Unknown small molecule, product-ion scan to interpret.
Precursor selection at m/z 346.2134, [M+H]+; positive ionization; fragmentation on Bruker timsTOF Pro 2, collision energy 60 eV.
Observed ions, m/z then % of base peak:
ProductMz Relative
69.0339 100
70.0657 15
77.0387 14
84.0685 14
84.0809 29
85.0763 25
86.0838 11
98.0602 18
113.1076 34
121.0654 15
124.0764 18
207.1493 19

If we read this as [M+H]+, the neutral should be 346.2134 - 1.0073 = 345.2061 Da.
Accurate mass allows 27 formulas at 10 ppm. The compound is C19H27N3O3 (+2.6 ppm, 8 rings plus double bonds).
Interpretation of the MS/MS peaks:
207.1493 C12H19N2O+, loss of C7H9NO2
124.0764 C7H10NO+, loss of C12H18N2O2
113.1076 C6H13N2+, loss of C13H15NO3
98.0602 C5H8NO+, loss of C14H20N2O2
85.0763 C4H9N2+, loss of C15H19NO3
84.0809 C5H10N+, loss of C14H18N2O3
69.0339 C4H5O+, loss of C15H23N3O2
Possible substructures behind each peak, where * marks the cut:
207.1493 *N1CCN(CCOc2ccccc2)CC1
113.1076 *CCN1CCN(*)CC1
98.0602 *CNC(=O)C1CC1
85.0763 *N1CCN(*)CC1
Our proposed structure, O=C(NCCC(=O)N1CCN(CCOc2ccccc2)CC1)C1CC1, matches the formula C19H27N3O3.
